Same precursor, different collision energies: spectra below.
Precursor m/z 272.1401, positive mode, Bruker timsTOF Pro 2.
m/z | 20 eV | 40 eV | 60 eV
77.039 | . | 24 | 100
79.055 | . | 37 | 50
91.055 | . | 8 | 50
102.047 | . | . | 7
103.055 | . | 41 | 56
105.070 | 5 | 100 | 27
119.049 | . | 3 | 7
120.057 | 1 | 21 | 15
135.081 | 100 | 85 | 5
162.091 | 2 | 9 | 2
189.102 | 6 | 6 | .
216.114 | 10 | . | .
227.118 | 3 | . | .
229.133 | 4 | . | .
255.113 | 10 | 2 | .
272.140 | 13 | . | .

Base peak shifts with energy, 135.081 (C9H11O+) first, then 77.039 (C6H5+) at the top of the ramp.
Q: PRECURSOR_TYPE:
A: [M+H]+
Q: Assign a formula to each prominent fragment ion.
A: 255.113 C15H15N2O2+; 216.114 C12H14N3O+; 135.081 C9H11O+; 120.057 C6H6N3+; 105.070 C8H9+; 103.055 C8H7+; 91.055 C7H7+; 79.055 C6H7+
Q: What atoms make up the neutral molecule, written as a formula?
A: C15H17N3O2
Q: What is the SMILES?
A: CCc1nc(C#N)c(NCCc2ccc(OC)cc2)o1
